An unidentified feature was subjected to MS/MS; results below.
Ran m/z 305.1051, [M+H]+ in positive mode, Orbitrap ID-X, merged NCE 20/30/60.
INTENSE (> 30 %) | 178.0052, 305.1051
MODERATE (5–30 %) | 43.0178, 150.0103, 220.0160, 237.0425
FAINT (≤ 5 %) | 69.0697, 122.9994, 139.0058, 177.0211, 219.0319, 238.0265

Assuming [M+H]+, what neutral mass results? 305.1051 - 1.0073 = 304.0978 Da.
24 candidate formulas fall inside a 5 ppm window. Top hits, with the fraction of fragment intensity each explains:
C16H17ClN2O2 -0.1 ppm, 99%
C15H17N2O3P +0.5 ppm, 99%
C8H21ClN4O4S +2.0 ppm, 84%
C14H13FN4O3 +2.2 ppm, 99%
Candidates C16H17ClN2O2 and C15H17N2O3P explain the spectrum equally; C16H17ClN2O2 is correct (-0.1 ppm, RDBE 9).
Consistent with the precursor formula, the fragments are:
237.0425 C11H10ClN2O2+, loss of C5H8
220.0160 C11H7ClNO2+, loss of C5H11N
178.0052 C9H5ClNO+, loss of C7H13NO
150.0103 C8H5ClN+, loss of C8H13NO2
69.0697 C5H9+, loss of C11H9ClN2O2
In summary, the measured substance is Cc1onc(-c2ccccc2Cl)c1C(=O)NC1CCCC1, of composition C16H17ClN2O2.
